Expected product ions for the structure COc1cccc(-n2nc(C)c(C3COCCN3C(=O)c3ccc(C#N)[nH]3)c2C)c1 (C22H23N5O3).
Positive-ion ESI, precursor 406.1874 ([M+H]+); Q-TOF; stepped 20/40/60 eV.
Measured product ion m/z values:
406.1887 (17, C22H24N5O3+), 288.1725 (100, C16H22N3O2+), 245.1295 (13, C14H17N2O2+), 204.1145 (2), 203.1189 (12, C12H15N2O+), 188.0959 (2), 148.0758 (4, C9H10NO+)
CCS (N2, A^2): 205.9
